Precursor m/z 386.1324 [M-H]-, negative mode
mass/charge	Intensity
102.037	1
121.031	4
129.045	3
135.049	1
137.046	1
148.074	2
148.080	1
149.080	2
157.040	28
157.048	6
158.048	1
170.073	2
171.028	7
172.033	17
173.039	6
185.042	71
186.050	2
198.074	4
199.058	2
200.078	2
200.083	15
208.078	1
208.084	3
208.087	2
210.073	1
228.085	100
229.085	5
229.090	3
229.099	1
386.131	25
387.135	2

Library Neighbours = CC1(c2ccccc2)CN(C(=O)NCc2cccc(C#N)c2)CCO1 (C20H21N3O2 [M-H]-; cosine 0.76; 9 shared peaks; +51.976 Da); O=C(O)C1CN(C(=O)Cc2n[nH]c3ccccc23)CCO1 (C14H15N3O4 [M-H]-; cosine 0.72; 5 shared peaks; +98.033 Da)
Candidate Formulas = C20H19F2N3O3 (+0.6 ppm), C22H23ClFNO2 (-1.2 ppm), C24H22NO2P (+2.2 ppm), C9H21F4N5O7 (+5.1 ppm), C13H22N7O5P (-6.0 ppm); 110 CHNOPSFCl formulas within 10 ppm
Formula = C20H19F2N3O3
Smiles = N#Cc1cccc(CNC(=O)N2CCOC(c3cccc(OC(F)F)c3)C2)c1
Instrument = Bruker timsTOF Pro 2
Collision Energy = 20 eV
Ccs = 191.5
